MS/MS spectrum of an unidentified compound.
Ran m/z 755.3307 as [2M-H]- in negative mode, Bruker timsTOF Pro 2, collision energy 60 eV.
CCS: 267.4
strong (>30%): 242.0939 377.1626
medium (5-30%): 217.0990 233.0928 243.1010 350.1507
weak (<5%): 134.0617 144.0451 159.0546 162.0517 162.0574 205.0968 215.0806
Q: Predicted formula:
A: C21H22N4O3
Q: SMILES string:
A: Cc1ccccc1-c1nnc(CN2CCN(C(=O)c3cccc(O)c3)CC2)o1
Q: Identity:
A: 3-(4-{[5-(2-methylphenyl)-1,3,4-oxadiazol-2-yl]methyl}piperazine-1-carbonyl)phenol
